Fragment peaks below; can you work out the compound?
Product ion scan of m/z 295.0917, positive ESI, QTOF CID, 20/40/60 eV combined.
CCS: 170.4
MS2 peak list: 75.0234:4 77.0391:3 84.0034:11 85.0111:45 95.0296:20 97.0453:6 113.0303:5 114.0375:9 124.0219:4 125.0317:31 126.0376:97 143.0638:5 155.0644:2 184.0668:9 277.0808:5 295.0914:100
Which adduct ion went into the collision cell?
[M+H]+
Precursor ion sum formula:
C14H16FN2O2S+
Give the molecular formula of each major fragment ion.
126.0376 C6H8NS+; 114.0375 C5H8NS+; 95.0296 C6H4F+
Determine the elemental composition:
C14H15FN2O2S
What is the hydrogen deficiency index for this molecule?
8
Groups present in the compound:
amide; benzene ring; thiazole; aryl fluoride
Structural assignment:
c1cc(OCC(=O)NCCc2csc(C)n2)ccc1F
Identified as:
2-(4-fluorophenoxy)-N-[2-(2-methyl-1,3-thiazol-4-yl)ethyl]acetamide
